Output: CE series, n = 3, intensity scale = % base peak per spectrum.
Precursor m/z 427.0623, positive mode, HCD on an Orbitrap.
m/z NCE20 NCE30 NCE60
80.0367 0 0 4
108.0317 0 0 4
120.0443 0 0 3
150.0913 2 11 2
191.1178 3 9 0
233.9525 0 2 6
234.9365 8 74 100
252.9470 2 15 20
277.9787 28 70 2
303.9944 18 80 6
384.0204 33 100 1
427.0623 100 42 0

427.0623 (C16H20IN4O2+) rules the low-energy spectrum, and 234.9365 (C5H4IN2O+) rules the high-energy one.
What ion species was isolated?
[M+H]+
What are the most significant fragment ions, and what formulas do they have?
384.0204 C14H15IN3O2+; 303.9944 C9H11IN3O+; 277.9787 C7H9IN3O+; 234.9365 C5H4IN2O+; 150.0913 C9H12NO+
Provide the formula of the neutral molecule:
C16H19IN4O2
Tentative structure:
COc1ccccc1N1CCN(C(=O)c2c(I)cnn2C)CC1
Compound:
(4-iodo-1-methyl-1H-pyrazol-5-yl)[4-(2-methoxyphenyl)piperazin-1-yl]methanone
